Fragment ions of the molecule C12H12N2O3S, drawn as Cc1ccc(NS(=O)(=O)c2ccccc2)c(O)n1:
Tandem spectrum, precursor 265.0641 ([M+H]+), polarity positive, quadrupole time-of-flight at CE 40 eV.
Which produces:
#mz  rel. int.
124.064  100
95.061  34
96.068  16
123.056  3
Collision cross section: 153.9
